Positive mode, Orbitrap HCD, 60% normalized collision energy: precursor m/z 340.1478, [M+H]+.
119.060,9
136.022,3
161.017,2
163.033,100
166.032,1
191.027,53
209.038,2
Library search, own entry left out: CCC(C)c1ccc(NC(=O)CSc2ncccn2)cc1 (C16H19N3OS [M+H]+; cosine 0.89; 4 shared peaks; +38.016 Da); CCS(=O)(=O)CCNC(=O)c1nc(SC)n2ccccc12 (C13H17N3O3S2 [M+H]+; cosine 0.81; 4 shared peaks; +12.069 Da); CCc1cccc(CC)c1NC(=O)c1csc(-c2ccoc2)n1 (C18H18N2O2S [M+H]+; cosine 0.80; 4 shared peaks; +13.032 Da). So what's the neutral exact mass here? 339.1405. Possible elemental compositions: C19H21N3OS (0.0 ppm), C11H23ClFN7S (-0.9 ppm), C15H24ClF2NO3 (-2.2 ppm); 25 CHNOPSFCl formulas within 5 ppm. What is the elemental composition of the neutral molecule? C19H21N3OS. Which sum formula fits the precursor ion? C19H22N3OS+. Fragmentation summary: 191.027 C9H7N2OS+; 163.033 C8H7N2S+. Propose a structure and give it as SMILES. Cc1ccc2c(N)c(C(=O)Nc3ccc(C(C)(C)C)cc3)sc2n1.
